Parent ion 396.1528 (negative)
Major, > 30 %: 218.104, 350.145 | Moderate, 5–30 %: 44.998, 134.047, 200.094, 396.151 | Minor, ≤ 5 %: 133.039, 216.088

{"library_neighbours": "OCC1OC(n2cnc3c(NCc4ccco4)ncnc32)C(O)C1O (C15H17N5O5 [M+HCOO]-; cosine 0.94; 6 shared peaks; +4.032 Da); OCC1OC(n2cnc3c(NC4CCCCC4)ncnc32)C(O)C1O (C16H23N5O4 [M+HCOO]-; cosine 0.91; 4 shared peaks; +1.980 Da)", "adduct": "[M+HCOO]-", "formula": "C15H21N5O5", "precursor_ion": "C16H22N5O7-", "neutral_losses": "CH2O2 (formic acid from the adduct) to 350.145", "rdbe": "8", "name": "N-2-Hydroxycyclopentyladenosine", "smiles": "OCC1OC(n2cnc3c(NC4CCCC4O)ncnc32)C(O)C1O", "instrument": "Orbitrap ID-X", "collision_energy": "NCE 15/20/60 merged"}
